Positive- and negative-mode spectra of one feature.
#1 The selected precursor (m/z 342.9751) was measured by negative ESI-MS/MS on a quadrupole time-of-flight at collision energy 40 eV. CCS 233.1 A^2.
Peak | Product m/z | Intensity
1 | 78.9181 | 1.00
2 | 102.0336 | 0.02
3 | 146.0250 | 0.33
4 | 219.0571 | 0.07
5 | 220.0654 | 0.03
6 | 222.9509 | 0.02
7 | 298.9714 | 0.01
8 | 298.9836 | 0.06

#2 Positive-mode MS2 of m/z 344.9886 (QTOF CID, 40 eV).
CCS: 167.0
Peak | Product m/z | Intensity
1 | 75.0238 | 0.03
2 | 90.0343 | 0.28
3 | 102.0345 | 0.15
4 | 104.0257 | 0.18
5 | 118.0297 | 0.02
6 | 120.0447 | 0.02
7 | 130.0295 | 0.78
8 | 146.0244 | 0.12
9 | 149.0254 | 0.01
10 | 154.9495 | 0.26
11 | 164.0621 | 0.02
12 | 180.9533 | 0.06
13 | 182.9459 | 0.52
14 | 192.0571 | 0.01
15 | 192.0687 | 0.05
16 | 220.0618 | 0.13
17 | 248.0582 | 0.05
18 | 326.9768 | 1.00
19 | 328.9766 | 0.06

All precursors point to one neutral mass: 343.9824 from 342.9751 as [M-H]-; 343.9813 from 344.9886 as [M+H]+.
What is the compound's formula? C15H9BrN2O3. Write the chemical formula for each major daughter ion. from the [M+H]+ precursor, 326.9768 C15H8BrN2O2+; 248.0582 C15H8N2O2+; 154.9495 C6H4Br+; 130.0295 C8H4NO+; 104.0257 C7H4O+. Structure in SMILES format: O=C(O)c1ccccc1-c1nnc(-c2ccc(Br)cc2)o1.
